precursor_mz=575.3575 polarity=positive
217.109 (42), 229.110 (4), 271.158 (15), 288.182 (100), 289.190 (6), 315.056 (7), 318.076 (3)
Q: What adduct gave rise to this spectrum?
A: [2M+H]+
Q: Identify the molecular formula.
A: C15H21N5O
Q: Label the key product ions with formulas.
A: 288.182 C15H22N5O+; 271.158 C15H19N4O+; 229.110 C12H13N4O+; 217.109 C11H13N4O+
Q: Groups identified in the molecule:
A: amide, secondary amine, pyridine, piperazine, pyrazole
Q: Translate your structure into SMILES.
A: Cc1cc(C(=O)N2CCNC(C)(C)C2)c2cnn(C)c2n1
Q: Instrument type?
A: Bruker timsTOF Pro 2
Q: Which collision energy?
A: 40 eV
Q: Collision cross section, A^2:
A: 246.9
